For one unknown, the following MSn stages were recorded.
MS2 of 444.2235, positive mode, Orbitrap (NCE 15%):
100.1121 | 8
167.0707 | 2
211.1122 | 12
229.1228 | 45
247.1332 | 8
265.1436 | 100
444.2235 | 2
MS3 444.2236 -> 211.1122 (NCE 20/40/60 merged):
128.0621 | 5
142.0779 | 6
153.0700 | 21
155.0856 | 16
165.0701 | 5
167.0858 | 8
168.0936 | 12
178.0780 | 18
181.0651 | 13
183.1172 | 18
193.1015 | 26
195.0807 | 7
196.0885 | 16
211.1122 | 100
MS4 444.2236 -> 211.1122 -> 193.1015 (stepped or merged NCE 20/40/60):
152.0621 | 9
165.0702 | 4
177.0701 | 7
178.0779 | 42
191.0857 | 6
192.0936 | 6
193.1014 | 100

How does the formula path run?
C21H34NO9+ -(C6H19NO8)-> C15H15O+ -(H2O)-> C15H13+
1. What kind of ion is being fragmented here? [M+NH4]+
2. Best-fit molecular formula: C21H30O9
3. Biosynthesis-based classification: Terpenoids / Sesquiterpenoids / Guaiane sesquiterpenoids
4. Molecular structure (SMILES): OCC1OC(OC2CC3C(C2=C)C2OC(=O)C(=C)C2CCC3(C)O)C(O)C(O)C1O
